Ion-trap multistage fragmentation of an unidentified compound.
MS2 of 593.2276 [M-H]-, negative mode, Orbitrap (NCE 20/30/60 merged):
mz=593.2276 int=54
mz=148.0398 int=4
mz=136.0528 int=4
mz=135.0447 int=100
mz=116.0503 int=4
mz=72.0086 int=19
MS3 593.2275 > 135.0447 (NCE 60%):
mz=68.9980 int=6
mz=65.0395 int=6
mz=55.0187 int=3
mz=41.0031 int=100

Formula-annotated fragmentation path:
C35H33N2O7- -(C27H26N2O5)-> C8H7O2-
FORMULA	C35H34N2O7
CLASS	Carboxylic acids and derivatives / Amino acids, peptides, and analogues
SMILES	c1ccc(-c2ccc3c(c2)OCCO3)c(C)c1COc1cc(OCc2cccc(C#N)c2)c(CNC(CO)C(=O)O)cc1C
